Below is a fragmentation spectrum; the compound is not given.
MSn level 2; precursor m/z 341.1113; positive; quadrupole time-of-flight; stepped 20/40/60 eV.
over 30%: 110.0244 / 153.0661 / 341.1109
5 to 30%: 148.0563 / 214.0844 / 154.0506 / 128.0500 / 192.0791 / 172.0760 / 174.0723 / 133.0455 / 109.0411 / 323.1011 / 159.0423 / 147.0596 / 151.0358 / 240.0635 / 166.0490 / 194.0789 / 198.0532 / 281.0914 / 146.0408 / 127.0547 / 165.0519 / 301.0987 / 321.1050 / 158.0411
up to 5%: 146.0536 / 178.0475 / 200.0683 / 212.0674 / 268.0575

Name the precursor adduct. [M+H]+. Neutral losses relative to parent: H2O (water) to 323.1011. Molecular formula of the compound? C16H15F3N2O3. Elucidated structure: Cc1cc(C(=O)N2CCOC(c3ccccc3C(F)(F)F)C2)no1. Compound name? 4-(5-methyl-1,2-oxazole-3-carbonyl)-2-[2-(trifluoromethyl)phenyl]morpholine.
